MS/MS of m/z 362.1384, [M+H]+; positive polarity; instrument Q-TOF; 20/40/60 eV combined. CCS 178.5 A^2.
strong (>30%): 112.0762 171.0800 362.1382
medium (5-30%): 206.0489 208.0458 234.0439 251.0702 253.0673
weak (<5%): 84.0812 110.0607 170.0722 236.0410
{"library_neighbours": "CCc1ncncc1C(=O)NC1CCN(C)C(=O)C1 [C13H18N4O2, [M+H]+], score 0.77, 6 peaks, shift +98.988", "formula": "C17H20ClN5O2", "fragments": "251.0702 C11H12ClN4O+, 206.0489 C10H9ClN3+, 112.0762 C6H10NO+", "diagnostic_ions": "84.0812 = tetrahydropyridinium (piperidine type)", "smiles": "Cc1cc(C)n(-c2ccc(Cl)c(C(=O)NC3CCN(C)C(=O)C3)n2)n1"}
